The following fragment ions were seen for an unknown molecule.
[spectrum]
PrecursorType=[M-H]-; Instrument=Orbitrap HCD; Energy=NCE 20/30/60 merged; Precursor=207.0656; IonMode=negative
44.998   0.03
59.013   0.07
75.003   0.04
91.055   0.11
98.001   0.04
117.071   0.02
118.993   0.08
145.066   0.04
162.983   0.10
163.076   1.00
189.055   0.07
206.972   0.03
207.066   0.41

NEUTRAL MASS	208.0736
PRECURSOR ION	C11H11O4-
FRAGMENTS	189.055 C11H9O3-; 163.076 C10H11O2-; 145.066 C10H9O-; 98.001 C4H2O3-; 91.055 C7H7-; 59.013 C2H3O2-; 44.998 CHO2-
NEUTRAL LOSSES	H2O (water) to 189.055; CO2 (carbon dioxide) to 163.076
DIAGNOSTIC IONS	59.013 = acetate or sugar cross-ring ion
FORMULA	C11H12O4
RDBE	6
CLASS	Phenylpropanoids and polyketides > Phenylpropanoic acids
GROUPS	carboxylic acid, benzene ring
SMILES	O=C(O)CC(Cc1ccccc1)C(=O)O
NAME	2-benzylsuccinic acid
